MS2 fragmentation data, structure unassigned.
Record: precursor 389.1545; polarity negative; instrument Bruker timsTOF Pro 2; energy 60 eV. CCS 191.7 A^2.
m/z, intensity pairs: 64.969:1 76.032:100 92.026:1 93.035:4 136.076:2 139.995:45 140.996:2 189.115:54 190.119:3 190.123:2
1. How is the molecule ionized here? [M-H]-
2. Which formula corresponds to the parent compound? C20H26N2O4S
3. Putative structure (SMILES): CCC(C)(C)NC(=O)c1ccc(S(=O)(=O)N(C)c2ccccc2OC)cc1
